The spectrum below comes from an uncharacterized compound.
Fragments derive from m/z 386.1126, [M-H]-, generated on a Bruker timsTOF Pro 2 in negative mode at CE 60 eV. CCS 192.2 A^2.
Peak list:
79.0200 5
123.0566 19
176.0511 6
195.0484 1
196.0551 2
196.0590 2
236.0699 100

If [M-H]- is correct, the neutral compound is 386.1126 + 1.0073 = 387.1199 Da.
Elemental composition C20H16F3N3O2 (+1.1 ppm, RDBE 13), picked from 131 formulas within 10 ppm.
Main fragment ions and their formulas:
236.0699 C13H9F3N-, loss of C7H6N2O2
176.0511 C13H6N-, loss of C7H9F3N2O2
123.0566 C6H7N2O-, loss of C14H8F3NO
Which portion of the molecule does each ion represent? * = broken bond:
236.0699 *Nc1ccc(-c2ccccc2)c(C(F)(F)F)c1
123.0566 *c1c(C)c(C)n[nH]c1=O
Verdict: Cc1n[nH]c(=O)c(C(=O)Nc2ccc(-c3ccccc3)c(C(F)(F)F)c2)c1C (formula C20H16F3N3O2).
